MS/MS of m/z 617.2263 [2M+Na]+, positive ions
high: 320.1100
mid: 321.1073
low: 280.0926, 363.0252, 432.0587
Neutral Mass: 297.1176
Formula: C15H17F2NO3
Instrument: Bruker timsTOF Pro 2
Collision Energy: 40 eV
Ccs: 241.9
